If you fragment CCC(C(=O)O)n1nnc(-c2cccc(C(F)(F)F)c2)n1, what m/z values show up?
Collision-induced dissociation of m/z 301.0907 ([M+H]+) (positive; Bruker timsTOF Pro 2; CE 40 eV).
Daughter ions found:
# m/z, abundance
172.0378, 100
215.0548, 47
187.0487, 21
158.0349, 19
109.0459, 13
145.0269, 9
167.0423, 4
139.0360, 4
160.0373, 3
119.0299, 3
140.0326, 2
